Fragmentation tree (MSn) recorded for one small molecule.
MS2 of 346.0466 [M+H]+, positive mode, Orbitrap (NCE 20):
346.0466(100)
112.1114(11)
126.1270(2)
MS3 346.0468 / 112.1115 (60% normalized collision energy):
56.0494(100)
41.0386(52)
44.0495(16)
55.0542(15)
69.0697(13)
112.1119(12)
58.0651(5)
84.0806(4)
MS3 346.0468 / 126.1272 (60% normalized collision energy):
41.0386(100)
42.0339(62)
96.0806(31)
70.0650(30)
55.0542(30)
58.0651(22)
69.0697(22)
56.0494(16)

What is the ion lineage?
C14H21BrNO2S+, minus C7H7BrO2S gives C7H14N+
C14H21BrNO2S+, minus C6H5BrO2S gives C8H16N+
1. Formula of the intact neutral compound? C14H20BrNO2S
2. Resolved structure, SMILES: CC(CS(=O)(=O)c1ccc(Br)cc1)N1CCCCC1
3. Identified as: 4-bromophenyl 2-(1-piperidinyl)propyl sulfone
